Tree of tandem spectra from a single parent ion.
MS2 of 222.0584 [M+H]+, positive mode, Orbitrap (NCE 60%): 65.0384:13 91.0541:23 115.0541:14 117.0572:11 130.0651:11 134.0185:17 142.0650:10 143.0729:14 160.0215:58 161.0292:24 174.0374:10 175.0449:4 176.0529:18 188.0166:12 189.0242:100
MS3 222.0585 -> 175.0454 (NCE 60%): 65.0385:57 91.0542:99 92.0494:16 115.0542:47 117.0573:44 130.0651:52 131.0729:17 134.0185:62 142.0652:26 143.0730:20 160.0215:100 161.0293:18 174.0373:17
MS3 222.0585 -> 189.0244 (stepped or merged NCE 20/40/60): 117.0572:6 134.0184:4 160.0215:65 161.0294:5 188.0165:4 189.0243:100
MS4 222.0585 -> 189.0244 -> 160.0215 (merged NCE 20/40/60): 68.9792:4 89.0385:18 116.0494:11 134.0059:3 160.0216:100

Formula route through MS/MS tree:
C11H12NO2S+ -(CH3O2)-> C10H9NS+
C11H12NO2S+ -(CH5O)-> C10H7NOS+ -(CHO)-> C9H6NS+
- Molecular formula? C11H11NO2S
- Candidate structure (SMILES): Cc1ccc(C)n1-c1ccsc1C(=O)O
